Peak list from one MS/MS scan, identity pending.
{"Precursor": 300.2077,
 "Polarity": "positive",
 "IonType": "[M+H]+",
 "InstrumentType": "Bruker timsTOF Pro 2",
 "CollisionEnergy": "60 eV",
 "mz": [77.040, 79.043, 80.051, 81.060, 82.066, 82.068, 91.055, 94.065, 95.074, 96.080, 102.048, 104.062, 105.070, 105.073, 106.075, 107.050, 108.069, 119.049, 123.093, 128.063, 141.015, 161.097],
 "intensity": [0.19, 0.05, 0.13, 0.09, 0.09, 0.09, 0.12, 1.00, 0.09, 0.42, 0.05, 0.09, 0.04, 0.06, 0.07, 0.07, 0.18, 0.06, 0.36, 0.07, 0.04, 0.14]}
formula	C18H25N3O
smiles	Cc1nn(C)c(C)c1CNCc1ccc2c(c1)CC(C)(C)O2
